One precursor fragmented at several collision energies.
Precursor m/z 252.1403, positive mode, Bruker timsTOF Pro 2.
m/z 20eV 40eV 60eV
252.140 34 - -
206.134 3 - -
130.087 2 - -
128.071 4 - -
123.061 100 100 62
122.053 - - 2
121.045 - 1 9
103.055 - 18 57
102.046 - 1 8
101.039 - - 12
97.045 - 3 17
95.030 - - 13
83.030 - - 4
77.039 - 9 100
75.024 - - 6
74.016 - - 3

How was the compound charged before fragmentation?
[M+H]+
Deduce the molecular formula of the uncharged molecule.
C14H18FNO2
Give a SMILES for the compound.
Cc1ccc(F)cc1CN1CCCCC1C(=O)O
Annotated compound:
1-[(5-fluoro-2-methylphenyl)methyl]piperidine-2-carboxylic acid
